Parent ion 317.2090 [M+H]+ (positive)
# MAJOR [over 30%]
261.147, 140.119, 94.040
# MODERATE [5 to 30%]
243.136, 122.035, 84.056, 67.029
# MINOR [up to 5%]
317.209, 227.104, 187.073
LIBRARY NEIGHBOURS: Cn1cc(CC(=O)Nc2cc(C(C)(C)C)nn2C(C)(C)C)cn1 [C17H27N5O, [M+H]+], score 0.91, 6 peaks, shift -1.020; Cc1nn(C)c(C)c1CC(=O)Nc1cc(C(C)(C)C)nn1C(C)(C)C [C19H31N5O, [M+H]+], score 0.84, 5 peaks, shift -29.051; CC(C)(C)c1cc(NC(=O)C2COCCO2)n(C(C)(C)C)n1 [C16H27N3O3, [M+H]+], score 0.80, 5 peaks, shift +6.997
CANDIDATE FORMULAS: C16H24N6O (+1.8 ppm), C16H32N2S2 (+3.3 ppm), C14H29N4O2P (-3.4 ppm), C11H24F4N6 (+5.9 ppm); 16 CHNOPSFCl formulas within 10 ppm
FORMULA: C16H24N6O
FRAGMENTS: 261.147 C12H17N6O+; 140.119 C7H14N3+; 94.040 C4H4N3+
SMILES: c1c(C(C)(C)C)nn(C(C)(C)C)c1NC(=O)c1nccnc1N
INSTRUMENT: Bruker timsTOF Pro 2
COLLISION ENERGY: stepped 20/40/60 eV
CCS: 180.5
